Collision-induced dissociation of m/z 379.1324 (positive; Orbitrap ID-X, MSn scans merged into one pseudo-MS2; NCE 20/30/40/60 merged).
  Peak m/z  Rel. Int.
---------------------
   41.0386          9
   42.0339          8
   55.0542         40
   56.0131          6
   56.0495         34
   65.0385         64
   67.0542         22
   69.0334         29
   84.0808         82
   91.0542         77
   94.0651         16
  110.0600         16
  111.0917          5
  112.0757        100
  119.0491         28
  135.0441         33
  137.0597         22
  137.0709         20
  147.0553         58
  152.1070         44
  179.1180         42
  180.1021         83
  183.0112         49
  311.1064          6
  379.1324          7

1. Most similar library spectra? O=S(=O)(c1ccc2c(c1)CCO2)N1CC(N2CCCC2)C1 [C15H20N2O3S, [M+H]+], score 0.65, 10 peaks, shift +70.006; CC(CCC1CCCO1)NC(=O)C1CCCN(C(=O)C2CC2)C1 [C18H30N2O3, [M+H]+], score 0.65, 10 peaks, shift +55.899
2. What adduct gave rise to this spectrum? [M+H]+
3. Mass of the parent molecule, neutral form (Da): 378.1249
4. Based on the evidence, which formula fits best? C18H22N2O5S
5. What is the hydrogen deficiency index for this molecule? 9
6. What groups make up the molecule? amide, sulfonamide, benzene ring, piperidine
7. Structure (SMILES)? N(C(=O)C1CCN(C(=O)C2CC2)CC1)S(=O)(=O)c1ccc2c(c1)CCO2
